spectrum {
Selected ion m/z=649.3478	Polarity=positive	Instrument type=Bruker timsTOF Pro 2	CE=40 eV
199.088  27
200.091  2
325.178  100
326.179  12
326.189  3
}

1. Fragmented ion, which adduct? [2M+H]+
2. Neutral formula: C17H20N6O
3. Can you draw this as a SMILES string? Cn1c(C)nnc1CNC(=O)c1ccc(-n2nc(C)cc2C)cc1
